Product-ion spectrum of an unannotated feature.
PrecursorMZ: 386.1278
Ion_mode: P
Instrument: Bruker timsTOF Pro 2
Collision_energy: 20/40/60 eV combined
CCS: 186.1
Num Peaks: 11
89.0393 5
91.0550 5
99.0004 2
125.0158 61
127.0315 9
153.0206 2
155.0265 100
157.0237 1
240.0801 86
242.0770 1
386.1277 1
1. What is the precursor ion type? [M+H]+
2. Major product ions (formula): 155.0265 C8H8ClO+, 127.0315 C7H8Cl+, 125.0158 C7H6Cl+, 91.0550 C7H7+, 89.0393 C7H5+
3. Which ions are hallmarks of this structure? 125.0158 = chlorobenzyl, 91.0550 = benzyl/tropylium
4. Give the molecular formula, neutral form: C20H20ClN3O3
5. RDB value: 12
6. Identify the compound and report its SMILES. COc1cccc(Cl)c1CN1CCOCC1c1nc(-c2ccccc2)no1
